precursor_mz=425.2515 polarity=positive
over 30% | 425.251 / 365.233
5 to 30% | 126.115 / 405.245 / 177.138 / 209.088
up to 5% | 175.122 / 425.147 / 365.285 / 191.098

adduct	[M+H]+
formula	C22H31F3N4O
fragments	405.245 C22H31F2N4O+; 365.233 C22H29N4O+; 126.115 C7H14N2+
groups	tertiary amine; pyridine; piperidine; piperazine; trifluoromethyl; alkyne
smiles	CC(C)N1CCN(CC#CCOC2CCN(c3ccc(C(F)(F)F)nc3)CC2)CC1
instrument	Orbitrap ID-X
collision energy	20% (normalized)
